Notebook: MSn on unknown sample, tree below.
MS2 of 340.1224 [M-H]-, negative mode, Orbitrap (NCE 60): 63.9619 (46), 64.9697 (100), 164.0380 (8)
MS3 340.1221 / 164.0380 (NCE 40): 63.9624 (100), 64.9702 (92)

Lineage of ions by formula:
C16H22NO5S-, minus C11H12O2 gives C5H10NO3S-
Q: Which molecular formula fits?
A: C16H23NO5S
Q: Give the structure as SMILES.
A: Cc1cc(C)c(S(=O)(=O)N(C)C2CCOC2)c(C)c1CC(=O)O
